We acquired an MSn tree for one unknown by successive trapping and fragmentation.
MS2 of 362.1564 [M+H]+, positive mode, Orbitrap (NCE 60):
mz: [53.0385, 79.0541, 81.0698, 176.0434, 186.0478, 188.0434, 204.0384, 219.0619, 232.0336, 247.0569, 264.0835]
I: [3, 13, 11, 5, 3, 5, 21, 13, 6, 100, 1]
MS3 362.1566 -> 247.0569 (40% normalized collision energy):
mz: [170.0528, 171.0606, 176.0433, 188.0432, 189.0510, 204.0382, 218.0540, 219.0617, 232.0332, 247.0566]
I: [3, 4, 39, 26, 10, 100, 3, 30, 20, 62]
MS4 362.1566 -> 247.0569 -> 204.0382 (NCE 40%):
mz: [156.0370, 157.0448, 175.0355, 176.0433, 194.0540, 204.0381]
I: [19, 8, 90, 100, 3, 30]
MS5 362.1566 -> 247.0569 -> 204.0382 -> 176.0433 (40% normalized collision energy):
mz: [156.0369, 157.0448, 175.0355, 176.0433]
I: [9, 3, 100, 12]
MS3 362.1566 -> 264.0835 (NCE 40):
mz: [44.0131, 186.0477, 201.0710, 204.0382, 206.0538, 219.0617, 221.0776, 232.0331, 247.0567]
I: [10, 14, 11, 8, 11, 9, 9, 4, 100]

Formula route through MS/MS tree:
C20H22F2NO3+ -(C6H13NO)-> C14H9F2O2+ -(C2H3O)-> C12H6F2O+ -(CO)-> C11H6F2+
C20H22F2NO3+ -(C6H10O)-> C14H12F2NO2+
- Based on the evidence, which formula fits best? C20H21F2NO3
- Please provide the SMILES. COc1ccc(-c2ccc(C(=O)NCCC3(O)CCC3)c(F)c2)c(F)c1
